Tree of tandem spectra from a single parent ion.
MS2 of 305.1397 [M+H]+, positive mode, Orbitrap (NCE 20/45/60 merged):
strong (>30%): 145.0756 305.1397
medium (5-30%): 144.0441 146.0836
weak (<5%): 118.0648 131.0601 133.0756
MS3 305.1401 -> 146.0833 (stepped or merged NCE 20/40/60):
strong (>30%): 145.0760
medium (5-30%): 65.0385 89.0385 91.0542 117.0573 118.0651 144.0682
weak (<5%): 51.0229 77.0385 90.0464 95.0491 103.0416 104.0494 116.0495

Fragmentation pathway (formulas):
C18H17N4O+ -(C9H7N2O)-> C9H10N2+
Formula	C18H16N4O
Smiles	c1c(CNC(=O)c2ccc3cc[nH]c3c2)ccc2c1ncn2C
Name	N-[(1-METHYL-1H-1,3-BENZODIAZOL-5-YL)METHYL]-1H-INDOLE-6-CARBOXAMIDE
